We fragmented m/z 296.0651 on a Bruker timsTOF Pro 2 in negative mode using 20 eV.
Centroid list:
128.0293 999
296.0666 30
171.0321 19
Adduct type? [M-H]-
Which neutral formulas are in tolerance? C9H16ClN3O6 (-1.3 ppm), C11H15N5OS2 (+1.9 ppm), C9H17FN3O3PS (+3.9 ppm); 46 CHNOPSFCl formulas within 10 ppm
Q: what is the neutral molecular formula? C11H15N5OS2
Label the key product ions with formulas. 128.0293 C4H6N3S-
Give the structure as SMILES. CCc1nnc(NC(=O)NCC(C)c2nccs2)s1
Exam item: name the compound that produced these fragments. 3-(5-ethyl-1,3,4-thiadiazol-2-yl)-1-[2-(1,3-thiazol-2-yl)propyl]urea
